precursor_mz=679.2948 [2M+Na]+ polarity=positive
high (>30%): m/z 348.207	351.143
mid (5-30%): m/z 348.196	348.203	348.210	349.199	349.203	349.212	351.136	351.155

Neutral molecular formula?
C17H20N4O3
Instrument:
Bruker timsTOF Pro 2
Energy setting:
40 eV
Collision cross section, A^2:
264.7
